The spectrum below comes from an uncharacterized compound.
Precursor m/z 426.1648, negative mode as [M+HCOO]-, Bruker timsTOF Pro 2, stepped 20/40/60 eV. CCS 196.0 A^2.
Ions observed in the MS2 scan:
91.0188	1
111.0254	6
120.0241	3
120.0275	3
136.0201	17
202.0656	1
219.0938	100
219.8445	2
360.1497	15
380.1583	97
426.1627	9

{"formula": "C19H22F3N3O2", "smiles": "O=C(NCC1CCCC1(F)F)N1CCC(c2noc3cc(F)ccc23)CC1", "name": "N-[(2,2-difluorocyclopentyl)methyl]-4-(6-fluoro-1,2-benzoxazol-3-yl)piperidine-1-carboxamide"}
